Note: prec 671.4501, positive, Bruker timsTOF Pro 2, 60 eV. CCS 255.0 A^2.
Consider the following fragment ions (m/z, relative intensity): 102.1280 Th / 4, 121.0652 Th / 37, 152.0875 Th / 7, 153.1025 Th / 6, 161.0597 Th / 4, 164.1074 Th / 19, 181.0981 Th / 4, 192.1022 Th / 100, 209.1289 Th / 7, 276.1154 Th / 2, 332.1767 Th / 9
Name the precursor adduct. [2M+H]+
Mass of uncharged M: 335.2209
Write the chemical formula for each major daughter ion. 209.1289 C11H17N2O2+, 192.1022 C11H14NO2+, 181.0981 C9H13N2O2+, 164.1074 C10H14NO+, 161.0597 C10H9O2+, 153.1025 C8H13N2O+, 121.0652 C8H9O+, 102.1280 C6H16N+
What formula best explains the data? C18H29N3O3
Output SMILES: CCC(NC(=O)NCc1cccc(OCC(=O)N(C)C)c1)C(C)C
